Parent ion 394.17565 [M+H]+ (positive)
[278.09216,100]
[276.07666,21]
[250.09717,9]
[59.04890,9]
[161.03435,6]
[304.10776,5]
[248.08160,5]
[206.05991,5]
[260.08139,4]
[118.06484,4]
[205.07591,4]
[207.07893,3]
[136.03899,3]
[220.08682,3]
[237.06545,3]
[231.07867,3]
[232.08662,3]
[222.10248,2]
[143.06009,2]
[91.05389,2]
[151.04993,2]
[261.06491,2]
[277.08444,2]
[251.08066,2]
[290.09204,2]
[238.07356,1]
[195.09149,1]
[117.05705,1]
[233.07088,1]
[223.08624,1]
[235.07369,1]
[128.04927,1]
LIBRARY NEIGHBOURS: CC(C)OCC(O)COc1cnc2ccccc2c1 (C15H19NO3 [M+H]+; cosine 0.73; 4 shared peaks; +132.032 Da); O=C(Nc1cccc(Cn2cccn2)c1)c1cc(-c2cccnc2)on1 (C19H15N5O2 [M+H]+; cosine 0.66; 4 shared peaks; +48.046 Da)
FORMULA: C22H23N3O4
CLASS: Organoheterocyclic compounds > Diazanaphthalenes > Benzodiazines
SMILES: C#Cc1cccc(Nc2ncnc3cc(OCCOC)c(OCCOC)cc23)c1
NAME: Erlotinib
INSTRUMENT: Orbitrap ID-X
COLLISION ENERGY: 60% (normalized)
